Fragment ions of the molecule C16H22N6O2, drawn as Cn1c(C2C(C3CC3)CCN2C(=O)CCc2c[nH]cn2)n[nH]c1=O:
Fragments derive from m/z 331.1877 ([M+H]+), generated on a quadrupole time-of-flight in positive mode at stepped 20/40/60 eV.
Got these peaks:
mz_array = np.array([81.045, 95.061, 100.051, 110.097, 123.056, 209.140, 331.188])
intensity_array = np.array([53.5, 28.8, 3.0, 21.2, 100.0, 54.1, 76.9])
annotation = ["C4H5N2+", "C5H7N2+", "C3H6N3O+", "C7H12N+", "C6H7N2O+", "C10H17N4O+", "C16H23N6O2+"]
CCS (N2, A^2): 180.8
